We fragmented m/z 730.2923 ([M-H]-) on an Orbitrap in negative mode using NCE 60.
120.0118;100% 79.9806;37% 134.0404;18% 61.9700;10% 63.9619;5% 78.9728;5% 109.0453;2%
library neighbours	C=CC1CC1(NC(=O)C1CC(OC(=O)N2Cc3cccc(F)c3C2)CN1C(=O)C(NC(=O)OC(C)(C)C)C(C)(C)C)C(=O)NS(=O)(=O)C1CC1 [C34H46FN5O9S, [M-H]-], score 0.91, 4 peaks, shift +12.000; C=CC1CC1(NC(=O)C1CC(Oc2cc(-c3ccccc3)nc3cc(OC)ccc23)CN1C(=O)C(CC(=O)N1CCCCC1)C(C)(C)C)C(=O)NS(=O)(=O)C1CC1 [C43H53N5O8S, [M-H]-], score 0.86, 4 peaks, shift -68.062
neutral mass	731.3000
formula	C35H46FN5O9S
fragments	79.9806 H2NO2S-, 78.9728 HNO2S-, 63.9619 O2S-, 61.9700 NOS-
rdbe	15
smiles	CC(C)(C)OC(=O)NC1CCCCCC=CC2CC2(C(=O)NS(=O)(=O)C2CC2)NC(=O)C2CC(OC(=O)N3Cc4cccc(F)c4C3)CN2C1=O
name	Danoprevir
